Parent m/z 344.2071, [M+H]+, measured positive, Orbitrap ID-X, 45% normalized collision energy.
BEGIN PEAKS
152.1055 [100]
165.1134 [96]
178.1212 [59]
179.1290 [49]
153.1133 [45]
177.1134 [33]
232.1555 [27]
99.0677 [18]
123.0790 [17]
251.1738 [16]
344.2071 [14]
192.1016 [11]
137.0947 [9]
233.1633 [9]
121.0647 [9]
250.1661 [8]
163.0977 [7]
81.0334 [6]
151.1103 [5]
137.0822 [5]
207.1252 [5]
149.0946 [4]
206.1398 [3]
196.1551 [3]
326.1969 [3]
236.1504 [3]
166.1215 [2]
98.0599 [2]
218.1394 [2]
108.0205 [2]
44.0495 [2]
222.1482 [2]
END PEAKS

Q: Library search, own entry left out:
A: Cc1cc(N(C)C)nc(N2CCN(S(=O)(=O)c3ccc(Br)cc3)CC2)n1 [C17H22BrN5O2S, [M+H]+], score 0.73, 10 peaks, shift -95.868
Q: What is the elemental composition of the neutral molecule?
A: C18H25N5O2
Q: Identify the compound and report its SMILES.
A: CN(C)c1cc(NCCNC(=O)C(C)Oc2ccccc2)nc(C)n1
